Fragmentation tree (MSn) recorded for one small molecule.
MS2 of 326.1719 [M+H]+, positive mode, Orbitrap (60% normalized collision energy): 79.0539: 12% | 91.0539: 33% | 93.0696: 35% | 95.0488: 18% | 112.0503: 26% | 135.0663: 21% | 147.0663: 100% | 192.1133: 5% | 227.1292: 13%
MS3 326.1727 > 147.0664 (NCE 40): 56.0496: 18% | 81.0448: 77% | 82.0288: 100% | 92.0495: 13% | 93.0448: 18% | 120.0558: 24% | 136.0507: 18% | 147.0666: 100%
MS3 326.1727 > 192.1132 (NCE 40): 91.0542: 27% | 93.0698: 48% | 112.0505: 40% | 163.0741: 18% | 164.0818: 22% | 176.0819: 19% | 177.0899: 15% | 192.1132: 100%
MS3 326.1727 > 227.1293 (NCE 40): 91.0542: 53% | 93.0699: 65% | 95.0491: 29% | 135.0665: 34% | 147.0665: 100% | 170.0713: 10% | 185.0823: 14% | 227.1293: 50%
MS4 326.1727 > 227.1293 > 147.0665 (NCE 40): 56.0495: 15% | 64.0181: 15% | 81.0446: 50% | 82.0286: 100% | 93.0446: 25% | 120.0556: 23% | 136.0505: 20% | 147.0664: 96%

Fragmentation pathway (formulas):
C16H20N7O+ -(C9H13N3O)-> C7H7N4+
C16H20N7O+ -(C6H6N4)-> C10H14N3O+
C16H20N7O+ -(C3H5N3O)-> C13H15N4+ -(C6H8)-> C7H7N4+
{"formula": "C16H19N7O", "smiles": "c1ccc2c(N3CCC(C4CC4)C3c3n[nH]c(=O)n3C)ncnn12"}
